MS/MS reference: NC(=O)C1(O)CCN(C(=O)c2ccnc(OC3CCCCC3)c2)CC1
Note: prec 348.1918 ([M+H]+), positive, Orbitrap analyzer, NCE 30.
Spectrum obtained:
98.060 153
109.076 185
110.060 103
122.023 153
127.086 155
139.050 85
140.034 25
142.061 64
151.075 25
203.081 24
204.102 120
221.092 391
231.077 36
266.113 999
